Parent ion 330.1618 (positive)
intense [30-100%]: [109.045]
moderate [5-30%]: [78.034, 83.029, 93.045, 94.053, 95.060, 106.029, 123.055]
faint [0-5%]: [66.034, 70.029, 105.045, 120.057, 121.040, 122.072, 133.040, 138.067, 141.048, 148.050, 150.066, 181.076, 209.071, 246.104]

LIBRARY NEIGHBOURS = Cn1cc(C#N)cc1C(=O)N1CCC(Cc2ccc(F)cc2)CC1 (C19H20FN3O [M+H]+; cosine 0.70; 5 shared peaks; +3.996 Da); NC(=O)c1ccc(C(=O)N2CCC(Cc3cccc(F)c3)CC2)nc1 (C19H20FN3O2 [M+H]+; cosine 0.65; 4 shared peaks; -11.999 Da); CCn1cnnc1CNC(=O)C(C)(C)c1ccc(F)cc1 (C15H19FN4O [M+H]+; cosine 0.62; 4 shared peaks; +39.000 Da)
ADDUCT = [M+H]+
FORMULA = C18H20FN3O2
GROUPS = amide, benzene ring, pyridine, aryl fluoride
SMILES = CC(C)(C)C(=O)Nc1ccc(C(=O)NCc2ccc(F)cc2)cn1
INSTRUMENT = Bruker timsTOF Pro 2
COLLISION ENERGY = 60 eV
CCS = 192.1
